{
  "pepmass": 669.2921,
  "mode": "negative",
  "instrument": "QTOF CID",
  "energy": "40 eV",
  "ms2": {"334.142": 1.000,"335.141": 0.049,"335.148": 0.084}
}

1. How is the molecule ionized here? [2M-H]-
2. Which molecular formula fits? C17H17N7O
3. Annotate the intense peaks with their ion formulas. 334.142 C17H16N7O-
